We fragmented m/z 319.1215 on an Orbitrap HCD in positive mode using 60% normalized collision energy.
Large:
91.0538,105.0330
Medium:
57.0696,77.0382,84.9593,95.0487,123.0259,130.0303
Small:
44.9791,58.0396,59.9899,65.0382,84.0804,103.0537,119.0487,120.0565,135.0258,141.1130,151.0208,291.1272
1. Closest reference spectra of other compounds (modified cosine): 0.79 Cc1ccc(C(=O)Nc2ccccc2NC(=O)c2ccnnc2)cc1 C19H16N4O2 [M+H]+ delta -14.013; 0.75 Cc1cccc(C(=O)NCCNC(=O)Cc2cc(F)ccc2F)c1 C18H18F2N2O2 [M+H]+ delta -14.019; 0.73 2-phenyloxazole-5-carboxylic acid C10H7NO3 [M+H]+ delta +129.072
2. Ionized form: [M+H]+
3. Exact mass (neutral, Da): 318.1150
4. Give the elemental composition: C15H18N4O2S
5. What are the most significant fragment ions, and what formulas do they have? 130.0303 C3H6N4S+, 105.0330 C7H5O+, 91.0538 C7H7+
6. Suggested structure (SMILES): CC(C)(C)c1nnc(SCC(=O)c2ccccc2)n(N)c1=O
